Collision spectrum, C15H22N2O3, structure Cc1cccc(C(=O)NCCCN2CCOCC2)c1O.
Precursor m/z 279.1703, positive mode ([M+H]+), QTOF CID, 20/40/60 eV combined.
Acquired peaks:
77.0389 15 C6H5+
79.0545 9 C6H7+
100.0763 5 C5H10NO+
107.0499 7 C7H7O+
128.1079 6 C7H14NO+
135.0449 100 C8H7O2+
145.1345 5 C7H17N2O+
192.1027 50 C11H14NO2+
279.1710 42 C15H23N2O3+
Collision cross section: 164.6
